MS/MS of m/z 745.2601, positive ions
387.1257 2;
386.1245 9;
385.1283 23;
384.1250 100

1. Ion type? [2M+Na]+
2. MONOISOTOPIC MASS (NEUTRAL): 361.1348
3. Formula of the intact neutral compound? C19H23NO4S
4. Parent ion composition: C38H46N2NaO8S2+
5. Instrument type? Bruker timsTOF Pro 2
6. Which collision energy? 40 eV
7. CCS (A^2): 265.3
